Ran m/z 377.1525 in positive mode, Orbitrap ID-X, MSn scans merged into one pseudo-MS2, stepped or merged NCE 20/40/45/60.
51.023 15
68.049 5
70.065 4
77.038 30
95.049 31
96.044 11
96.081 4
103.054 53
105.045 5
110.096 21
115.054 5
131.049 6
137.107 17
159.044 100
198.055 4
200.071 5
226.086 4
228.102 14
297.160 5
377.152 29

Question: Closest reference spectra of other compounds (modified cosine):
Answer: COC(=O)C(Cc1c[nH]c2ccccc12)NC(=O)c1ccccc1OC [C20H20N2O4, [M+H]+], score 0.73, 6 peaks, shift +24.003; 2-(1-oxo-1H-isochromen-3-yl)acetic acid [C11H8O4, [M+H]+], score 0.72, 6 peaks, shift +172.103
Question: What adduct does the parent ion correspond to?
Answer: [M+H]+
Question: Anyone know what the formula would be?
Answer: C19H24N2O4S
Question: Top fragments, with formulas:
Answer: 159.044 C10H7O2+, 137.107 C8H13N2+, 110.096 C7H12N+, 103.054 C8H7+, 77.038 C6H5+
Question: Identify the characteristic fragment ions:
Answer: 77.038 = phenyl
Question: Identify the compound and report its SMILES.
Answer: CS(=O)(=O)Cc1c(C(=O)N2CCC(N3CCCC3)C2)oc2ccccc12
Question: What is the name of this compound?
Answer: 1'-[3-(methanesulfonylmethyl)-1-benzofuran-2-carbonyl]-1,3'-bipyrrolidine
